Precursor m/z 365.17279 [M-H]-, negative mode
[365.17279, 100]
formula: C19H22N6O2
precursor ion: C19H21N6O2-
instrument: Orbitrap ID-X
collision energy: NCE 20
